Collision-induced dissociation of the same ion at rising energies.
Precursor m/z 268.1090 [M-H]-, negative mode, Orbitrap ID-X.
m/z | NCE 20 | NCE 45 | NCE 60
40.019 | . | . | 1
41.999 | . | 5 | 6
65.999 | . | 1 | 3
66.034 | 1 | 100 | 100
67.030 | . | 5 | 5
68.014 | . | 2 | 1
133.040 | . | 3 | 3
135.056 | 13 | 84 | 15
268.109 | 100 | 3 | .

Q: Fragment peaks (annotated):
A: 135.056 C7H7N2O-
Q: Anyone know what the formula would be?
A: C15H15N3O2
Q: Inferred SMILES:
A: O=C(NCc1ccccc1)c1cc(=O)[nH]c(C2CC2)n1
